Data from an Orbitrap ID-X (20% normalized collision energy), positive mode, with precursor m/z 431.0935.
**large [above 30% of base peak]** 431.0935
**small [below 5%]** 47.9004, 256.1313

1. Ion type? [M+H]+
2. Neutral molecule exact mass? 430.0866
3. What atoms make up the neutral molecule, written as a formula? C20H19ClN4O3S
4. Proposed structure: COCCCn1c(N)c(S(=O)(=O)c2ccc(Cl)cc2)c2nc3ccccc3nc21
